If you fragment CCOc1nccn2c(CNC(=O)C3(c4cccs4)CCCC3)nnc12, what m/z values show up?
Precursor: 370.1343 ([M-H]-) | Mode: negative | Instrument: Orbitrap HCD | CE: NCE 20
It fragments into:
peakList = [(370.133,100),(218.067,30),(163.062,6),(190.036,3),(134.023,3),(260.140,2),(324.115,2)]
